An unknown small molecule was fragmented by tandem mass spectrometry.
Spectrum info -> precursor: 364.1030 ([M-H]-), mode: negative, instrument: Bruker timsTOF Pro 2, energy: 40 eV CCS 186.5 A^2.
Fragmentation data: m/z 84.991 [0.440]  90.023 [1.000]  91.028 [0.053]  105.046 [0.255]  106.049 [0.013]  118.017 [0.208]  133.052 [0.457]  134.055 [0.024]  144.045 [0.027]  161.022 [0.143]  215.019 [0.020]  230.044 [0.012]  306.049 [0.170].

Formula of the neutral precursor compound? C16H14F3N5O2. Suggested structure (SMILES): CC(NC(=O)c1cnc2c(c1)nnn2C)c1ccc(OC(F)(F)F)cc1. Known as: 3-methyl-N-{1-[4-(trifluoromethoxy)phenyl]ethyl}-3H-[1,2,3]triazolo[4,5-b]pyridine-6-carboxamide.
